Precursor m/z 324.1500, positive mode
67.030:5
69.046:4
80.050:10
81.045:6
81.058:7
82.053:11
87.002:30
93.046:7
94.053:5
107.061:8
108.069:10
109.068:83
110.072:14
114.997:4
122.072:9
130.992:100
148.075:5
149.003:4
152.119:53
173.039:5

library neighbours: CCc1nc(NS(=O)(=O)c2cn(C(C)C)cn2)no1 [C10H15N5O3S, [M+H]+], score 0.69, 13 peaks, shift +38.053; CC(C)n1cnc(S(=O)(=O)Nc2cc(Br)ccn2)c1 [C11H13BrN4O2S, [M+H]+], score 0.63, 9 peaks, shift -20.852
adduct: [M+H]+
formula: C14H21N5O2S
smiles: CCCCc1ccnc(NS(=O)(=O)c2cn(C(C)C)cn2)n1
instrument: Bruker timsTOF Pro 2
collision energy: 60 eV
ccs: 178.3
